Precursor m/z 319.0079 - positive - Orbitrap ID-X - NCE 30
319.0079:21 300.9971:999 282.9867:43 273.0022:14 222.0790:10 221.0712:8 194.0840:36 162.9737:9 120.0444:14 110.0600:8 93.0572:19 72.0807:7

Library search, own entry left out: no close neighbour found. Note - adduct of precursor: [M+H]+. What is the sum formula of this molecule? C14H11BrN2O2. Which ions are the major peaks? 300.9971 C14H10BrN2O+, 282.9867 C14H8BrN2+, 194.0840 C13H10N2+. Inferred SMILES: c1cc2c(cc1Br)C(O)(Cc1ccccn1)C(=O)N2.
